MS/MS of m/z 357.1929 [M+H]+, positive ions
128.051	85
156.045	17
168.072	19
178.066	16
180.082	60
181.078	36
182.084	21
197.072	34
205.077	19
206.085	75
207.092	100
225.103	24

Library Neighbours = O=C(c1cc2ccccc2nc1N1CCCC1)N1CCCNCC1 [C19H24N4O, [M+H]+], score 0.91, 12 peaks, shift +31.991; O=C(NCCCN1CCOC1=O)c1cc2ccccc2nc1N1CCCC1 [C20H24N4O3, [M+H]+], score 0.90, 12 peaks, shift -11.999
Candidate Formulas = C19H24N4O3 (+2.2 ppm), C11H28N6O5S (+4.0 ppm), C19H27ClF2N2 (+7.1 ppm); 50 CHNOPSFCl formulas within 10 ppm
Formula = C19H24N4O3
Fragments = 207.092 C14H11N2+; 206.085 C14H10N2+; 181.078 C12H9N2+; 180.082 C13H10N+; 128.051 C9H6N+
Smiles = CCOC(=O)NCCNC(=O)c1cc2ccccc2nc1N1CCCC1
Name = ethyl N-(2-{[2-(pyrrolidin-1-yl)quinolin-3-yl]formamido}ethyl)carbamate
Instrument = Bruker timsTOF Pro 2
Collision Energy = 60 eV
Ccs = 189.2
